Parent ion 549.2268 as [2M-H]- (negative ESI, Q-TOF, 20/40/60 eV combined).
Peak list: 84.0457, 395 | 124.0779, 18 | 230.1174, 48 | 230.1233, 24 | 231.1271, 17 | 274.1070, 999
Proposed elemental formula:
C15H17NO4
Which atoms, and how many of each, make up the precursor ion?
C30H33N2O8-
Write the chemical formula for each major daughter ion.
274.1070 C15H16NO4-; 230.1174 C14H16NO2-; 84.0457 C4H6NO-
Number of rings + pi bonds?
8
Predicted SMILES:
CC(NC(=O)C1(C(=O)O)CC1)C1COc2ccccc21
